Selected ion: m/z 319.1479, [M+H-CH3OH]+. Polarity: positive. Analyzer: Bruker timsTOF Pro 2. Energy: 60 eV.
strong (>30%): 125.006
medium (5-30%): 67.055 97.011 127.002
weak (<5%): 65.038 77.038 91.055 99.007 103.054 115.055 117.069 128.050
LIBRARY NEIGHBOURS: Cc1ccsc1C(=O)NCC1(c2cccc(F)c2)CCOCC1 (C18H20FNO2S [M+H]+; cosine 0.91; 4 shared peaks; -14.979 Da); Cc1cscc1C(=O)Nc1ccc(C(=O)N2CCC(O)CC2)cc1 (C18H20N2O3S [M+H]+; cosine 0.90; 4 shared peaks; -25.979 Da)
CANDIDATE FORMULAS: C18H26N2O3S (+1.2 ppm), C10H22N8O6 (+1.7 ppm), C15H27FN2O4S (-2.1 ppm), C20H27ClO3 (+5.6 ppm), C14H26N2O8 (-5.9 ppm); 53 CHNOPSFCl formulas within 10 ppm
FORMULA: C18H26N2O3S
GROUPS: amide; methoxy; piperidine; thiophene
SMILES: COC(C)(C(=O)N1CCC(NC(=O)c2ccc(C)s2)CC1)C1CC1
